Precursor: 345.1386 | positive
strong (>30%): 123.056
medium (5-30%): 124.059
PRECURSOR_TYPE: [M+H]+. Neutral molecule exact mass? 344.1307. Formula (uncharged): C17H20N4O2S. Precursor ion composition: C17H21N4O2S+. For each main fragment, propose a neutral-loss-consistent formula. 123.056 C6H7N2O+. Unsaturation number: 10. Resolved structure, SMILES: Cc1ccc(NC(=O)C2CSCN2C(=O)c2cc(C)nn2C)cc1. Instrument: Bruker timsTOF Pro 2. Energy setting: 40 eV. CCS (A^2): 183.2.
